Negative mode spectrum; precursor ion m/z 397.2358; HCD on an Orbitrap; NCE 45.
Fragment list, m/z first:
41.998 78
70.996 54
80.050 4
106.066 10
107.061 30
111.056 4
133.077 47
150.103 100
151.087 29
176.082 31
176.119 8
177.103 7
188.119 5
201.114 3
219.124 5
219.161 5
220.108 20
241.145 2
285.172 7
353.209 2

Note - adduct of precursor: [M-H]-
Elemental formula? C21H30N6O2
Structure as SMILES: CC(C)c1nc(C)cc(N2CCN(C(=O)c3n[nH]c4c3CC(C)OC4C)CC2)n1
